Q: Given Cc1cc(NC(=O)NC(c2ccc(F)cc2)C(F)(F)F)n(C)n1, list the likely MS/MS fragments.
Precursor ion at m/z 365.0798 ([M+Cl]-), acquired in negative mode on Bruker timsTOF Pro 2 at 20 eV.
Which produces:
DOMINANT, > 30 % | 289.0904 [C14H11F2N4O-] 309.0980 [C14H12F3N4O-] 289.0958
INTERMEDIATE, 5–30 % | 289.0831 218.0204 218.0262 152.0365
MINOR, ≤ 5 % | 168.0588 290.1157 152.0293 270.0829 290.1040 329.1017 [C14H13F4N4O-] 198.0207 172.0371 [C8H5F3N-]
Collision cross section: 179.2
